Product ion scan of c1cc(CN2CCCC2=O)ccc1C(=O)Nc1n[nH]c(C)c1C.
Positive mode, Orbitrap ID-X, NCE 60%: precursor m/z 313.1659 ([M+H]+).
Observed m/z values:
{89.0383(0.718) C7H5+;91.0540(0.670) C7H7+;105.0333(0.264) C7H5O+;118.0410(0.263);174.0915(0.730) C11H12NO+;200.1184(0.285) C12H14N3+;202.0865(1.000) C12H12NO2+;210.1030(0.406) C13H12N3+}
